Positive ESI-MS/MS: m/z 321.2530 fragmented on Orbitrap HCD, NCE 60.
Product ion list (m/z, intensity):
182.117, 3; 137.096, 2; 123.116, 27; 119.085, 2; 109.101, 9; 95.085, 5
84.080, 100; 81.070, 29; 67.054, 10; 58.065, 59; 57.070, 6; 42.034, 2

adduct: [M+H]+
neutral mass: 320.2464
precursor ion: C19H33N2O2+
fragments: 123.116 C9H15+, 84.080 C5H10N+, 81.070 C6H9+, 67.054 C5H7+, 58.065 C3H8N+
formula: C19H32N2O2
rdbe: 5
smiles: CC1(C)CC(NC(=O)C2CC3CCCC(C2)C3=O)CC(C)(C)N1
